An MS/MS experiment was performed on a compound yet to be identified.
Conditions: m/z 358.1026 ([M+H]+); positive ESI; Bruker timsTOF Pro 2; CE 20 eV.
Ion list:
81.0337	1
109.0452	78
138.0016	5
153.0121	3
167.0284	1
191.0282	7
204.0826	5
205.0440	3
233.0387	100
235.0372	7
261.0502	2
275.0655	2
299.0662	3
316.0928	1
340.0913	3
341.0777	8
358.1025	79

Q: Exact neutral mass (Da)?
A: 357.0947
Q: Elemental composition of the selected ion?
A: C18H17FN3O2S+
Q: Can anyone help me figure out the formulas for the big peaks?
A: 341.0777 C18H14FN2O2S+; 340.0913 C18H15FN3OS+; 233.0387 C11H9N2O2S+; 109.0452 C7H6F+
Q: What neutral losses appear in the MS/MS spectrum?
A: H3N (ammonia) to 341.0777; H2O (water) to 340.0913
Q: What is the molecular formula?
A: C18H16FN3O2S
Q: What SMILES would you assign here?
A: c1cc(F)ccc1CNC(=O)c1cccnc1SCc1cc(C)on1
